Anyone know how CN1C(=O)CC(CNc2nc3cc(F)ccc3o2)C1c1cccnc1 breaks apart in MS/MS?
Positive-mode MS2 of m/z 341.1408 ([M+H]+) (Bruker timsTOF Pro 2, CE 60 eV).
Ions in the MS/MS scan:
```
165.0464 ... 883
146.0602 ... 127
138.0357 ... 214
137.0279 ... 191
130.0656 ... 521
121.0765 ... 166
118.0658 ... 1000
117.0576 ... 578
111.0246 ... 346
95.0299 ... 284
91.0547 ... 126
83.0295 ... 184
```
Collision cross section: 180.7
